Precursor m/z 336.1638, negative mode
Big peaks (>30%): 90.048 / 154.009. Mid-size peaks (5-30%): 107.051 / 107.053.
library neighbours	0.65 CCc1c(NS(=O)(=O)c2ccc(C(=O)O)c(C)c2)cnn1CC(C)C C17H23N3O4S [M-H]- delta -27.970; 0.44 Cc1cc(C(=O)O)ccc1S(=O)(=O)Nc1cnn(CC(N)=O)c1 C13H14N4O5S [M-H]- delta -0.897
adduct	[M-H]-
candidate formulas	C18H27NO3S (-0.3 ppm), C14H27NO8 (-7.7 ppm), C14H23N7OS (+7.7 ppm); 31 CHNOPSFCl formulas within 10 ppm
formula	C18H27NO3S
fragments	154.009 C7H6O2S-, 107.051 C7H7O-, 90.048 C7H6-
smiles	c1cc(CC(=O)NC2C(C)CCCC2C)ccc1S(=O)(=O)CC
instrument	Bruker timsTOF Pro 2
collision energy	60 eV
ccs	193.1
